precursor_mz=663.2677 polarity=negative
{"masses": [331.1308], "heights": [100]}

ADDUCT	[2M-H]-
NEUTRAL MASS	332.1372
FORMULA	C17H20N2O5
FRAGMENTS	331.1308 C17H19N2O5-
INSTRUMENT	Bruker timsTOF Pro 2
COLLISION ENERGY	stepped 20/40/60 eV
CCS	243.4
